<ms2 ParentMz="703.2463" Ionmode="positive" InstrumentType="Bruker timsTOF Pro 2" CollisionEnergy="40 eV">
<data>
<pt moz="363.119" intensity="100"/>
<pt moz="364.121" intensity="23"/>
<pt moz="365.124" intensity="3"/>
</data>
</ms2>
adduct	[2M+Na]+
formula	C16H16N6O3
